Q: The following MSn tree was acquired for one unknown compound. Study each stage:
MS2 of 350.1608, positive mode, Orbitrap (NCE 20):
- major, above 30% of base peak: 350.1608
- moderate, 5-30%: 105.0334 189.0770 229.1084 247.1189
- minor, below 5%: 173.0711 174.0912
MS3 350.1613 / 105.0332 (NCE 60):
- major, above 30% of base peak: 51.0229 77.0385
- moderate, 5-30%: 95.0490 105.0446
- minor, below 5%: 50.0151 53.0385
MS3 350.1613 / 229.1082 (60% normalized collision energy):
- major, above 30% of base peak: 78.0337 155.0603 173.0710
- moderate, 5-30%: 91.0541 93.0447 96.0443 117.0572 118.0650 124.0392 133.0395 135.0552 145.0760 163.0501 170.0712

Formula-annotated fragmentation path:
C19H20N5O2+, minus C12H15N5O gives C7H5O+
C19H20N5O2+, minus C7H7NO gives C12H13N4O+
Question: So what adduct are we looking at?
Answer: [M+H]+
Question: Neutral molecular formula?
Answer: C19H19N5O2
Question: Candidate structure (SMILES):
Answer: Cc1noc(-c2cccnc2N2CCC(NC(=O)c3ccccc3)C2)n1
